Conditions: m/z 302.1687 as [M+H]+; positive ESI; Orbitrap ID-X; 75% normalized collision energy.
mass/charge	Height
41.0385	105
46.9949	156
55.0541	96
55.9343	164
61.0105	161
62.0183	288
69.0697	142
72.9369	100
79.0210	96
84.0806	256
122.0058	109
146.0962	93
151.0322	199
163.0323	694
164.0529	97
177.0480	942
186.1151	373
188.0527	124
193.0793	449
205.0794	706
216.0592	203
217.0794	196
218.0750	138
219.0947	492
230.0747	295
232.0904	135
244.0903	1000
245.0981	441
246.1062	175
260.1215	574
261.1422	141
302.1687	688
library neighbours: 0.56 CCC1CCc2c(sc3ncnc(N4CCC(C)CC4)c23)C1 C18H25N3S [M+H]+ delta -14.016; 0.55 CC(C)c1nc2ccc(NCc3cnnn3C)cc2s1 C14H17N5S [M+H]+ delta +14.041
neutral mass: 301.1613
candidate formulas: C17H23N3S (+0.5 ppm), C12H26F2NO3P (-1.4 ppm), C13H26ClF2NO2 (-2.0 ppm), C15H25FNO2P (+2.4 ppm), C8H24ClN7O3 (-5.0 ppm); 11 CHNOPSFCl formulas within 5 ppm
formula: C17H23N3S
precursor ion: C17H24N3S+
fragments: 244.0903 C13H14N3S+, 205.0794 C11H13N2S+, 177.0480 C9H9N2S+
rdbe: 8
groups: piperidine; thiophene; pyrimidine
name: 2,7-dimethyl-4-(1-piperidinyl)-5,6,7,8-tetrahydro[1]benzothieno[2,3-d]pyrimidine
smiles: Cc1nc(N2CCCCC2)c2c3c(sc2n1)CC(C)CC3
